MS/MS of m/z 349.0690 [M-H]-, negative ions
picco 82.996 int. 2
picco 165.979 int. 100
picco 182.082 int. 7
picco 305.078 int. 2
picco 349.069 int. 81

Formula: C16H18N2O3S2
Fragments: 182.082 C9H12NO3-, 165.979 C7H4NS2-
Smiles: O=C(O)CCC1CCCCN1C(=O)c1cnc(-c2cccs2)s1
Name: 3-{1-[2-(thiophen-2-yl)-1,3-thiazole-5-carbonyl]piperidin-2-yl}propanoic acid
Instrument: Bruker timsTOF Pro 2
Collision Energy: stepped 20/40/60 eV
Ccs: 183.3
